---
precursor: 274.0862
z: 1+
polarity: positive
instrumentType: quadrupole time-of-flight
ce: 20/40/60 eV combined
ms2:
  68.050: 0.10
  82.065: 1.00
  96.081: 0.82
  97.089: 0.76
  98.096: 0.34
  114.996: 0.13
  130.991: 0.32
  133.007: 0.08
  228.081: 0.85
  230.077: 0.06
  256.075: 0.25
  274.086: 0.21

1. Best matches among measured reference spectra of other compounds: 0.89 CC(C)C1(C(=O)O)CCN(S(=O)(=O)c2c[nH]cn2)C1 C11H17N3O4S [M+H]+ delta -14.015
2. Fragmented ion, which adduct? [M+H]+
3. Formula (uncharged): C10H15N3O4S
4. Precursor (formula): C10H16N3O4S+
5. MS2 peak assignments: 228.081 C9H14N3O2S+; 98.096 C6H12N+; 97.089 C6H11N+; 96.081 C6H10N+; 82.065 C5H8N+
6. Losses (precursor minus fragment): CH2O2 (formic acid (or H2O + CO)) to 228.081
7. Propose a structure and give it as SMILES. C1(CC)(C(=O)O)CCN(S(=O)(=O)c2cnc[nH]2)C1
